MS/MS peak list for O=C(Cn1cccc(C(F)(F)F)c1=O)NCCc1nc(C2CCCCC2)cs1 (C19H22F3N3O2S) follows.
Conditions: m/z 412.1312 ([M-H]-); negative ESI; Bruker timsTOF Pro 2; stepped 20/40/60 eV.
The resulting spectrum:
Ion m/z	Int.	assignment
88.0192	44	C6H2N-
90.0347	24	C6H4N-
108.0250	257
110.0411	70
116.0134	107	C7H2NO-
128.0314	56	C6H4F2N-
136.0197	308
148.0132	24
156.0262	634	C7H4F2NO-
162.0169	121	C6H3F3NO-
176.0325	1000	C7H5F3NO-
180.0842	110
199.0323	23	C8H5F2N2O2-
219.0382	181	C8H6F3N2O2-
412.1306	955	C19H21F3N3O2S-
